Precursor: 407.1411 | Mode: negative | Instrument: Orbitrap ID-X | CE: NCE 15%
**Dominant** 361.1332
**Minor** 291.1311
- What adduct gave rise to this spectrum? [M+HCOO]-
- Which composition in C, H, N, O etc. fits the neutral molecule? C14H20F6N2O2
- Please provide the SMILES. CC1(C)CC(NC(=O)C(F)(F)F)CC(C)(CNC(=O)C(F)(F)F)C1
